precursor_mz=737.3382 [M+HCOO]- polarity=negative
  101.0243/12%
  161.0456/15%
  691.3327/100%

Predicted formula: C36H52O13. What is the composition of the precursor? C37H53O15-. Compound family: Steroid lactones. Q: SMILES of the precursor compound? CC1OC(OC2C(CO)OC(OC3C=C4CCC5C(CCC6(C)C(c7ccc(=O)oc7)CCC56O)C4(C)CC3)C(O)C2O)C(O)C(O)C1O. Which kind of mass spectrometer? Orbitrap ID-X. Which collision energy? 20% (normalized).
